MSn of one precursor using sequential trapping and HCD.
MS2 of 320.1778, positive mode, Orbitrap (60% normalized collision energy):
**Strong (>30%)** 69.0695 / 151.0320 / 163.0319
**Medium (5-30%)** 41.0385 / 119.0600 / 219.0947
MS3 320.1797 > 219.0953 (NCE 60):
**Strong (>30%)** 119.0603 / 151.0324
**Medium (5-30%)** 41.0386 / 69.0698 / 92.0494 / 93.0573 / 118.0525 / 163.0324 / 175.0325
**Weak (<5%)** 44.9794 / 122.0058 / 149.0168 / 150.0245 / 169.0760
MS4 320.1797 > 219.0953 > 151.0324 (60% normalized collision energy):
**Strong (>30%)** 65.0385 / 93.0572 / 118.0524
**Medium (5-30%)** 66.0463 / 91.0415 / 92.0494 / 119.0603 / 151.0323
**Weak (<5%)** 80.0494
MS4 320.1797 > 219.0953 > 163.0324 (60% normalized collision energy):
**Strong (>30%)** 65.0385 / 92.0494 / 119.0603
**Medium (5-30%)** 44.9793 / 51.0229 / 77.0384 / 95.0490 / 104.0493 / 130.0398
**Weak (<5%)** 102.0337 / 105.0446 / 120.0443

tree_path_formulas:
C17H26N3OS+ -(C5H11NO)-> C12H15N2S+ -(C5H8)-> C7H7N2S+
C17H26N3OS+ -(C5H11NO)-> C12H15N2S+ -(C4H8)-> C8H7N2S+
{"adduct": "[M+H]+", "formula": "C17H25N3OS", "smiles": "CCCCC(=O)NC(=S)Nc1ccccc1N1CCCCC1"}
